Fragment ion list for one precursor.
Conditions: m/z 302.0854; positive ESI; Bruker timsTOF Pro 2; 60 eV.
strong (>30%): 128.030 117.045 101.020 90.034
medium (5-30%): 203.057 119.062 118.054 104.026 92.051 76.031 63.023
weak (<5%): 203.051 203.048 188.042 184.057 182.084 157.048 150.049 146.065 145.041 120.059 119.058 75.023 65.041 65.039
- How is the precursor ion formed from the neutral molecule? [M+H]+
- Best-fit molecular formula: C14H9F2N5O
- Identify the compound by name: N-(2,4-difluorophenyl)-4-(1H-1,2,3,4-tetrazol-1-yl)benzamide
- Proposed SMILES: O=C(Nc1ccc(F)cc1F)c1ccc(-n2cnnn2)cc1
